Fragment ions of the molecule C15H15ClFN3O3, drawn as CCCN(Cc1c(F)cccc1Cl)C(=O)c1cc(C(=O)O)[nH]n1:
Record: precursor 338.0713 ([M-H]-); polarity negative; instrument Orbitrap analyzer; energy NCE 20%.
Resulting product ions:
65.0139 18 C3HN2-
189.0217 82
217.0166 14
219.0688 12
253.0544 14
261.0065 16 C12H6ClN2O3-
274.0746 100 C14H13ClN3O-
318.0643 17 C15H13ClN3O3-
